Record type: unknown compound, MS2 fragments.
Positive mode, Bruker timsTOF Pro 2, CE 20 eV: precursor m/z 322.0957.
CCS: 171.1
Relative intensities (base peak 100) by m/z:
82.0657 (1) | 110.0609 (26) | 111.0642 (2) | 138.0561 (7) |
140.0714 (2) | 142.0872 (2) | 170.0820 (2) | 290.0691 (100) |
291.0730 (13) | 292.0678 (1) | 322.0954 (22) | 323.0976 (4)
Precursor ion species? [M+H]+. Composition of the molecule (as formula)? C15H16ClN3O3. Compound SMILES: COCCN1CC(c2nc(-c3ccccc3Cl)no2)CC1=O.
